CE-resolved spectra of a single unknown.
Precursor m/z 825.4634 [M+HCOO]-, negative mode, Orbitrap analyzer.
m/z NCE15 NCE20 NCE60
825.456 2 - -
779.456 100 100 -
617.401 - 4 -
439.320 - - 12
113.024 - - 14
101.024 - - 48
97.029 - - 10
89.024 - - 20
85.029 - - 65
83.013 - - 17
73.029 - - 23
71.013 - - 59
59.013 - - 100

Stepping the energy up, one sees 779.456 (C42H67O13-) lose its lead to 59.013 (C2H3O2-).
Formula	C42H68O13
Smiles	O(C1OC(C)C(O)C(OC2OC(CO)C(O)C(O)C2O)C1O)C1CCC2(C)C(CCC3(C)C2C=CC24OCC5(CCC(C)(C)CC52)C(O)CC34C)C1(C)CO
Main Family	Apiaceae
